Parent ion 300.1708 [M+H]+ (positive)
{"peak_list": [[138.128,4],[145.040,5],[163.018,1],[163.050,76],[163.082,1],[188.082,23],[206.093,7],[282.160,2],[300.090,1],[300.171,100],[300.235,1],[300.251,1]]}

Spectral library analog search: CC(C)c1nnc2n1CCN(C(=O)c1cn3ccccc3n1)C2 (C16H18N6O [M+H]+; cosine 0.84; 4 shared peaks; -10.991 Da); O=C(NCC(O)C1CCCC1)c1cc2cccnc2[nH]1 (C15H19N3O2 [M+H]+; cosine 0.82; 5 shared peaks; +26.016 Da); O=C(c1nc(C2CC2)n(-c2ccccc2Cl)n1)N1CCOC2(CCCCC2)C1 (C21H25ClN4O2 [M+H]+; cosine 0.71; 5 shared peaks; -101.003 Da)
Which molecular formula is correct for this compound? C17H21N3O2
Product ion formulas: 206.093 C10H12N3O2+; 188.082 C10H10N3O+; 145.040 C8H5N2O+; 138.128 C9H16N+
What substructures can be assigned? amide; benzene ring; imidazole
In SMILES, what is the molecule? O=C(c1cccc2[nH]cnc12)N1CCOCC2(CCCC2)C1
Which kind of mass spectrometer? Orbitrap ID-X
Collision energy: NCE 20%
